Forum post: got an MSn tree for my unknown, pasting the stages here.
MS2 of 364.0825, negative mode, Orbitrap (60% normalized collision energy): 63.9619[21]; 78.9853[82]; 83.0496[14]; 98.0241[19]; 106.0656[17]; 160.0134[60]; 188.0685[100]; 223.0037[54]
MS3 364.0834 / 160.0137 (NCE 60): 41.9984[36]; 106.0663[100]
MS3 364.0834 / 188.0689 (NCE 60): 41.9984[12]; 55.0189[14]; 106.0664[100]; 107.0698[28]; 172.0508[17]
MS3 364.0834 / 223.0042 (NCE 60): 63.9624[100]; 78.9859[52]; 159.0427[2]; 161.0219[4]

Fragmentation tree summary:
C15H17F3NO4S-, minus C6H8O4S gives C9H9F3N-
C15H17F3NO4S-, minus C7H11NO2 gives C8H6F3O2S-
Ionization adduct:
[M-H]-
From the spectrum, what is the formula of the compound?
C15H18F3NO4S
SMILES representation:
c1c(CNC(=O)C2(O)CCCC2)cc(S(C)(=O)=O)cc1C(F)(F)F
